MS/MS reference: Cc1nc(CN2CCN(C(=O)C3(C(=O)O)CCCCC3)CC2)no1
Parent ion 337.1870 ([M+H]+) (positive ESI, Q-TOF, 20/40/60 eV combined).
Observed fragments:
DOMINANT: [81.070 [C6H9+] / 99.092 [C5H11N2+] / 109.066 [C7H9O+] / 183.125 [C8H15N4O+] / 253.155 [C13H21N2O3+] / 337.187 [C16H25N4O4+]]
INTERMEDIATE: [79.055 [C6H7+] / 167.093 [C7H11N4O+] / 206.165 / 209.166 [C12H21N2O+] / 233.177 [C13H21N4+] / 275.186 [C15H23N4O+]]
Ion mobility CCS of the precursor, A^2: 177.5
